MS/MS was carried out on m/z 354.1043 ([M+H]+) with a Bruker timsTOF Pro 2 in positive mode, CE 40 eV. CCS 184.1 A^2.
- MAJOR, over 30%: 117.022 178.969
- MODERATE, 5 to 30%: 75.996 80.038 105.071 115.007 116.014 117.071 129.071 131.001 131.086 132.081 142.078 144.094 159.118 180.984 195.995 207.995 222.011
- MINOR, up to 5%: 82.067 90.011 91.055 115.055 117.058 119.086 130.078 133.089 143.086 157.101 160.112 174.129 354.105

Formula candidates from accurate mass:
C16H20ClN3O2S (+1.6 ppm), C14H19N5O2S2 (-2.8 ppm), C12H18F2N3O5P (+5.1 ppm), C11H18ClF2N7S (-8.7 ppm); 99 CHNOPSFCl formulas within 10 ppm
Which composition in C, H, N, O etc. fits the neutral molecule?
C16H20ClN3O2S
Structural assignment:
Cc1ccccc1C1CC(C)N(S(=O)(=O)c2c(Cl)cnn2C)C1
